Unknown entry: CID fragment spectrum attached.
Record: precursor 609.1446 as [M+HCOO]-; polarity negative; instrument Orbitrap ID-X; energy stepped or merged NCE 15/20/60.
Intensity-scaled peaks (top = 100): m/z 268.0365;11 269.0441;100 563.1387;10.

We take [M+HCOO]-, so the intact neutral weighs 609.1446 - 44.9982 = 564.1464 Da.
Against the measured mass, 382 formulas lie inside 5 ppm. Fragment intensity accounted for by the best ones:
C19H25FN6O13 +0.1 ppm, 100%
C23H20N10O8 -0.3 ppm, 100%
C26H28O14 -2.7 ppm, 100%
Equal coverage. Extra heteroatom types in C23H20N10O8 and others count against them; C26H28O14 stands (-2.7 ppm, RDBE 13).
Key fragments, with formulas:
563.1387 C26H27O14-, loss of formic acid from the adduct (CH2O2)
269.0441 C15H9O5-, loss of C12H20O11
268.0365 C15H8O5-, loss of C12H21O11
Bond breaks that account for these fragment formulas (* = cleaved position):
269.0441 *Oc1cc(O)c2c(=O)cc(-c3ccc(O)cc3)oc2c1
268.0365 *Oc1cc(O)c2c(=O)cc(-c3ccc(O)cc3)oc2c1
Identified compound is apiin; C26H28O14; O=c1cc(-c2ccc(O)cc2)oc2cc(OC3OC(CO)C(O)C(O)C3OC3OCC(O)(CO)C3O)cc(O)c12
Ontology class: Flavonoid glycosides
